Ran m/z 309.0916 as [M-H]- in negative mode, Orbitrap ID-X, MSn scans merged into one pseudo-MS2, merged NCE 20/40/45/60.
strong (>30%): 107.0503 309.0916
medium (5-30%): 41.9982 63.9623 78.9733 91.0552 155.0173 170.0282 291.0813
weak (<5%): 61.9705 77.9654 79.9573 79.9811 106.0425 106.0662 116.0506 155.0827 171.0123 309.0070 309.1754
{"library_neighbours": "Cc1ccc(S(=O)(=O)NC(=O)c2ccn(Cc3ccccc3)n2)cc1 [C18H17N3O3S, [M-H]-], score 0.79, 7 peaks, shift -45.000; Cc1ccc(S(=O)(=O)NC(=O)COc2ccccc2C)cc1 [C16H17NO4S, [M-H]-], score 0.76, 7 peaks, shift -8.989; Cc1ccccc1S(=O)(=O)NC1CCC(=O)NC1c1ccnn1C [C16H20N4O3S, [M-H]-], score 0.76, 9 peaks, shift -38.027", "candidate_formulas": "C14H18N2O4S (+0.5 ppm), C12H20F2N2OS2 (+1.2 ppm), C13H16FN4O2P (-2.0 ppm), C6H18Cl2F2N8 (-3.5 ppm); 30 CHNOPSFCl formulas within 5 ppm", "formula": "C14H18N2O4S", "precursor_ion": "C14H17N2O4S-", "smiles": "Cc1ccccc1S(=O)(=O)NC(=O)C1CCN(C)C(=O)C1"}
